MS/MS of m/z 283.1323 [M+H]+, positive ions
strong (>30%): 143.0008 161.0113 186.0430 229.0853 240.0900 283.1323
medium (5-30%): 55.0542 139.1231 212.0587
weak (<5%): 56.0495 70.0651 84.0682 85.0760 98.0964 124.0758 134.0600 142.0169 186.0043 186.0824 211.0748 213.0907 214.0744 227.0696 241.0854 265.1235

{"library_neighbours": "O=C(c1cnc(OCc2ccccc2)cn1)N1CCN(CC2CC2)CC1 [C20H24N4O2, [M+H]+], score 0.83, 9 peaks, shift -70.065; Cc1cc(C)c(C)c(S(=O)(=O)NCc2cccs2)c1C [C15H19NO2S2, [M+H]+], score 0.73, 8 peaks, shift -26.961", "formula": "C13H19ClN4O", "fragments": "240.0900 C11H15ClN3O+; 229.0853 C9H14ClN4O+; 212.0587 C9H11ClN3O+; 186.0430 C7H9ClN3O+; 143.0008 C5H4ClN2O+; 139.1231 C8H15N2+; 98.0964 C6H12N+; 55.0542 C4H7+", "instrument": "Orbitrap ID-X", "collision_energy": "NCE 30"}
